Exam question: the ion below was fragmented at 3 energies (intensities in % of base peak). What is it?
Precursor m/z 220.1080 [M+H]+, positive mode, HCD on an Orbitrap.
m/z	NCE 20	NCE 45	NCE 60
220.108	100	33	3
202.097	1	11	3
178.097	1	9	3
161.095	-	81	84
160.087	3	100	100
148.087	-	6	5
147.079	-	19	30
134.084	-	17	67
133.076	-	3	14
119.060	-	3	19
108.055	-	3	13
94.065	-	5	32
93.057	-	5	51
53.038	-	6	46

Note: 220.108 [C11H14N3O2+] is the top peak at low CE, replaced by 160.087 [C9H10N3+] once the energy is high.
Main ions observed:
202.097 C11H12N3O+; 161.095 C9H11N3+; 160.087 C9H10N3+; 147.079 C8H9N3+
Candidate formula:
C11H13N3O2
So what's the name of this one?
3-{5,7-dimethylpyrazolo[1,5-a]pyrimidin-6-yl}propanoic acid
Top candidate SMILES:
Cc1nc2ccnn2c(C)c1CCC(=O)O
